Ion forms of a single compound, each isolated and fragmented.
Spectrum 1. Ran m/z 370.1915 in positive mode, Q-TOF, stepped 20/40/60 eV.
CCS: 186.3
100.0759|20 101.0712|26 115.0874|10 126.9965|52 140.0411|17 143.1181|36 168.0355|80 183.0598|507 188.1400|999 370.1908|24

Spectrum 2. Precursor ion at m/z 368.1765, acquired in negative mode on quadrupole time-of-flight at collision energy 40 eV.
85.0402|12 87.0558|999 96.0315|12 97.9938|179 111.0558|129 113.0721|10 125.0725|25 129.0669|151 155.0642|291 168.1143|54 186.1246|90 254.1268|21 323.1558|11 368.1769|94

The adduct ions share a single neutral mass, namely 369.1842 from 370.1915 as [M+H]+; 369.1838 from 368.1765 as [M-H]-.
Suggest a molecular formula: C16H27N5O3S. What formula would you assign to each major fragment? from the [M-H]- precursor, 186.1246 C8H16N3O2-, 155.0642 C7H11N2S-, 129.0669 C5H9N2O2-, 111.0558 C5H7N2O-, 87.0558 C3H7N2O-. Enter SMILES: CN(CC(N)=O)CC1CN(C(=O)Nc2ncc(C(C)(C)C)s2)CCO1.
